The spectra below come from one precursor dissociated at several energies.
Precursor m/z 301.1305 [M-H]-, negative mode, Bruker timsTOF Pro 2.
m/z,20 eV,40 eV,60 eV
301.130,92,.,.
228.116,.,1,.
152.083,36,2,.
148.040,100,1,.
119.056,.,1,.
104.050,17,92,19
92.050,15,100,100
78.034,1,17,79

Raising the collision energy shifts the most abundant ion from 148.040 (C8H6NO2-) to 92.050 (C6H6N-).
- Which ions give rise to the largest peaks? 152.083 C7H10N3O-; 148.040 C8H6NO2-; 104.050 C7H6N-; 92.050 C6H6N-; 78.034 C5H4N-
- MolecularFormula: C15H18N4O3
- SMILES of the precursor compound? CC(C)n1cc(C(=O)NC(Cc2ccncc2)C(=O)O)cn1
